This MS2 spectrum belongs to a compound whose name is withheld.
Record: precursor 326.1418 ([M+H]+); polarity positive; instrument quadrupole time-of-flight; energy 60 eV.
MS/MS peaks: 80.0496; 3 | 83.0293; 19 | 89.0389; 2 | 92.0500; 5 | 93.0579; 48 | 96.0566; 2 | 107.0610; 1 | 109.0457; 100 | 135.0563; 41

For [M+H]+ the neutral molecule weighs 326.1418 - 1.0073 = 325.1345.
38 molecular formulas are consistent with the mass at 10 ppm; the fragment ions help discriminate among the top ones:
C14H17F2N5O2 -1.6 ppm, 100%
C17H16FN5O +2.0 ppm, 100%
C15H21FN3O2P -3.1 ppm, 100%
C16H21ClFN3O -3.7 ppm, 100%
C14H20FN5OS -8.4 ppm, 100%
Both C17H16FN5O and C14H17F2N5O2 account for the product ions equally. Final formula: C17H16FN5O (+2.0 ppm, RDBE 12).
Sub-formulas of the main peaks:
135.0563 C7H7N2O+, loss of C10H10FN3
109.0457 C7H6F+, loss of C10H11N5O; fluorobenzyl
Matched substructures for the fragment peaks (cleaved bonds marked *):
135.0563 *C(=O)NCc1cccnc1
109.0457 *Cc1ccccc1F
Note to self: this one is N(Cc1cccnc1)C(=O)Nc1ccnn1Cc1ccccc1F, C17H16FN5O.
